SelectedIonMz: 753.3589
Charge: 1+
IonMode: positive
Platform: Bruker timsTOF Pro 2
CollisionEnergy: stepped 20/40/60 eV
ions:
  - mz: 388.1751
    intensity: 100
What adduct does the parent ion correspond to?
[2M+Na]+
State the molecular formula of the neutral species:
C20H23N5O2
Major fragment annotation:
388.1751 C20H23N5NaO2+
